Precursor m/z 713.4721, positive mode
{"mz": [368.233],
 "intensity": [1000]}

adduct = [2M+Na]+
formula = C20H31N3O2
instrument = Bruker timsTOF Pro 2
collision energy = 40 eV
ccs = 263.3
